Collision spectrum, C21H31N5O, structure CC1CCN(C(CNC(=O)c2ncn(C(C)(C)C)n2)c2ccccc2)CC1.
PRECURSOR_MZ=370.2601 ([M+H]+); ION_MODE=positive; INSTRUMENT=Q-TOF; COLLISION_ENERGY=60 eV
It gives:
70.0409 <0.09> [C2H4N3+];
96.0199 <0.94> [C3H2N3O+];
100.1127 <0.07> [C6H14N+];
103.0549 <0.35> [C8H7+];
118.0661 <0.16> [C8H8N+];
119.0735 <0.12> [C8H9N+];
120.0816 <1.00> [C8H10N+];
128.0504 <0.09> [C9H6N+];
142.0658 <0.09> [C10H8N+];
146.0607 <0.14> [C9H8NO+];
197.0829 <0.26> [C11H9N4+];
215.0935 <0.10> [C11H11N4O+]
